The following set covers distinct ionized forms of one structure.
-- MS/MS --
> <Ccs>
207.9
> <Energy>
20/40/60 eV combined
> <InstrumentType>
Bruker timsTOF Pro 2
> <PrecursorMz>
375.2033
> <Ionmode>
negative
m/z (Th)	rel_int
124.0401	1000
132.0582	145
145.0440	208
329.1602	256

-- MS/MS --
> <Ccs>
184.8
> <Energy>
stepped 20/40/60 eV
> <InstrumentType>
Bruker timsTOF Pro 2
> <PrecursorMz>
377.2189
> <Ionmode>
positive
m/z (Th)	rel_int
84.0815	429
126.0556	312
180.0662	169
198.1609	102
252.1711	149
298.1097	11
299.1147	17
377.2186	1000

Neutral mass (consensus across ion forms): 376.2106 from 375.2033 as [M-H]-; 376.2116 from 377.2189 as [M+H]+
Provide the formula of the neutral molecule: C19H28N4O4. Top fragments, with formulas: from the [M+H]+ precursor, 252.1711 C13H22N3O2+; 198.1609 C10H20N3O+; 180.0662 C9H10NO3+; 126.0556 C6H8NO2+; 84.0815 C5H10N+. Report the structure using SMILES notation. O=C(CN1CCCC1)N1CCN(C(=O)CCn2c(C)cc(O)cc2=O)CC1. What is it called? 4-hydroxy-6-methyl-1-(3-oxo-3-{4-[2-(pyrrolidin-1-yl)acetyl]piperazin-1-yl}propyl)-1,2-dihydropyridin-2-one.
